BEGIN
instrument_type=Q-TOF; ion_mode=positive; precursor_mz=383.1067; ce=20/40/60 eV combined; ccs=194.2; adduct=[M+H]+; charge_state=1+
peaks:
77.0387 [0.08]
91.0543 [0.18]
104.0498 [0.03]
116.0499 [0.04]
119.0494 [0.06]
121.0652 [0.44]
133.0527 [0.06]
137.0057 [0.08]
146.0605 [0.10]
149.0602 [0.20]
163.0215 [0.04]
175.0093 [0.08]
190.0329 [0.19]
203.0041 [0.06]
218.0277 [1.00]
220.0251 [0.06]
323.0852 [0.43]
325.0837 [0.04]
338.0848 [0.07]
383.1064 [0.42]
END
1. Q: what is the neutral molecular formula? C20H18N2O4S
2. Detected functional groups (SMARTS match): ester, amide, methoxy, benzene ring, thiazole
3. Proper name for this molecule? methyl 2-{[2-(2-methoxyphenyl)-1,3-thiazol-4-yl]formamido}-2-phenylacetate
4. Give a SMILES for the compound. COC(=O)C(NC(=O)c1csc(-c2ccccc2OC)n1)c1ccccc1
